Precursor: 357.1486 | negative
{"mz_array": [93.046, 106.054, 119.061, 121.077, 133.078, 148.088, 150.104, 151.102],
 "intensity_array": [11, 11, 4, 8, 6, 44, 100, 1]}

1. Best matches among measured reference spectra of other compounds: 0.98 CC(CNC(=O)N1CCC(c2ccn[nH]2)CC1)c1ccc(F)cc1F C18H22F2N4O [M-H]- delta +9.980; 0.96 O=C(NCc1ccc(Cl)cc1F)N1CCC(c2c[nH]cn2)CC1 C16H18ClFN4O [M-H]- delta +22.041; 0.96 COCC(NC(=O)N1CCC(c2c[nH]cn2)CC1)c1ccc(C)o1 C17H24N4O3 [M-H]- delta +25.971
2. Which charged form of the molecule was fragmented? [M-H]-
3. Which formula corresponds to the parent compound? C19H23ClN4O
4. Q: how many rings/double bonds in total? 10
5. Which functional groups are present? urea; benzene ring; piperidine; pyrazole; aryl chloride
6. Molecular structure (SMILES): O=C(NC1CC(c2ccc(Cl)cc2)C1)N1CCC(c2ccn[nH]2)CC1
7. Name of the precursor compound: 4-(1H-pyrazol-5-yl)-N-[(1r,3r)-3-(4-chlorophenyl)cyclobutyl]piperidine-1-carboxamide
8. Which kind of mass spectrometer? Bruker timsTOF Pro 2
9. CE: 60 eV
10. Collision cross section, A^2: 187.2
